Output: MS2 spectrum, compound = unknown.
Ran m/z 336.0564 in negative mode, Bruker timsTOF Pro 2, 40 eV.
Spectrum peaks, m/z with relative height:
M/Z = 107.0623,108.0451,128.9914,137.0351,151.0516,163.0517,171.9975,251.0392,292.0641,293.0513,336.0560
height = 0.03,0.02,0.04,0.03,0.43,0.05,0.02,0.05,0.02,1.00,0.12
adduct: [M-H]-
formula: C15H13ClFN3O3
smiles: O=C(c1cc(F)ccc1Cl)N1CCC(c2cc(=O)[nH]c(=O)[nH]2)C1
